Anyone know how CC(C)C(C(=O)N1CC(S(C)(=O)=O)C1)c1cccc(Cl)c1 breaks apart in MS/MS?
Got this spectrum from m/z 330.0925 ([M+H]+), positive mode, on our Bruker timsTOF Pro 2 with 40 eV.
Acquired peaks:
peak 103.0541 / 2; peak 125.0157 / 100 (C7H6Cl+); peak 136.0427 / 7 (C4H10NO2S+); peak 139.0314 / 8; peak 167.0624 / 4 (C10H12Cl+)
Collision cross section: 175.7
